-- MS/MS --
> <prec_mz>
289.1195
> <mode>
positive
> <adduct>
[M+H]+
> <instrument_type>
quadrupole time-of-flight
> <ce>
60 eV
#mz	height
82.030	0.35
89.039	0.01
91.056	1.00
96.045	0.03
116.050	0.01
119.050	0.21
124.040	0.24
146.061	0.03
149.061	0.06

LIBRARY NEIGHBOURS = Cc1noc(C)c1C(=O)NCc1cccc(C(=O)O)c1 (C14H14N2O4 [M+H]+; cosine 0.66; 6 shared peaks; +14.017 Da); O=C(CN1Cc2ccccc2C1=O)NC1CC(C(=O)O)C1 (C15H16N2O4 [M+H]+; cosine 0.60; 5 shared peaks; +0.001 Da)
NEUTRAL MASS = 288.1110
FORMULA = C15H16N2O4
SMILES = N(Cc1ccccc1C(=O)OC)C(=O)c1nc(C)oc1C
